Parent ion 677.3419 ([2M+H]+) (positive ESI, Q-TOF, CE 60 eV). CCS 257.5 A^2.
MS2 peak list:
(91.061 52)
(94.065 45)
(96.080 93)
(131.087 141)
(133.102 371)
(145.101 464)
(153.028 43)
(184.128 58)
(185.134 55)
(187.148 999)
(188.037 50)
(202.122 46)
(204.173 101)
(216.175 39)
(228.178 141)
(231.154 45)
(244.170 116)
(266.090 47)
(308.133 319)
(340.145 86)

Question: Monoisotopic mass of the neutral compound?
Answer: 338.1664
Question: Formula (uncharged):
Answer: C17H26N2O3S
Question: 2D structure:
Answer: S(=O)(=O)(CC(=O)N1CCCCC1c1ccc(C(C)C)cc1)NC
